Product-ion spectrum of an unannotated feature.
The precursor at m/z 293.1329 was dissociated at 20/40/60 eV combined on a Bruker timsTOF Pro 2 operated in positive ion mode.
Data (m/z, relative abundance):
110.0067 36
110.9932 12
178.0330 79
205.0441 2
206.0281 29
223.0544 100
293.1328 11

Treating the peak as [M+H]+ leaves a neutral of 293.1329 - 1.0073 = 292.1256 Da.
10 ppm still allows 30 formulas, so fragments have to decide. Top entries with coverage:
C9H19F3N2O5 +3.5 ppm, 81%
C15H20N2O2S +3.7 ppm, 95%
C10H21ClN6S +6.6 ppm, 53%
The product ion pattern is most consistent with C15H20N2O2S (mass error +3.7 ppm, RDBE 7).
Formulas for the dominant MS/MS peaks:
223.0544 C10H11N2O2S+, loss of C5H10
206.0281 C10H8NO2S+, loss of C5H13N
178.0330 C9H8NOS+, loss of C6H13NO
Fragment-to-structure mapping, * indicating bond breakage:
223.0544 *NC(=O)Cc1nc(-c2ccsc2)oc1C
206.0281 *C(=O)Cc1nc(-c2ccsc2)oc1C
178.0330 *Cc1nc(-c2ccsc2)oc1C
Taken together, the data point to 2-[5-methyl-2-(thiophen-3-yl)-1,3-oxazol-4-yl]-N-(2-methylbutan-2-yl)acetamide (C15H20N2O2S; CCC(C)(C)NC(=O)Cc1nc(-c2ccsc2)oc1C).
